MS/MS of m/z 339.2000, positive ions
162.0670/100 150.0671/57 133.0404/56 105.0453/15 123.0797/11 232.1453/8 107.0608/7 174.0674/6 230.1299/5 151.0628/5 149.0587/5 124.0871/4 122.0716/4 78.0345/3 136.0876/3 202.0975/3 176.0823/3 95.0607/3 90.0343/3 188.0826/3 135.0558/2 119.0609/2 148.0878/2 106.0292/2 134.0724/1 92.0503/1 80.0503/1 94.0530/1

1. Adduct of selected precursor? [M+H]+
2. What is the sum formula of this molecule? C17H24F2N4O
3. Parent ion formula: C17H25F2N4O+
4. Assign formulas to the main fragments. 162.0670 C8H8N3O+, 150.0671 C7H8N3O+, 133.0404 C7H5N2O+
5. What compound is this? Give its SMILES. CC1CCCCN1c1ncc(NC(=O)NC2CC(F)(F)C2)cc1C
6. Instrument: Bruker timsTOF Pro 2
7. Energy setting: 60 eV
8. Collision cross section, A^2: 187.9
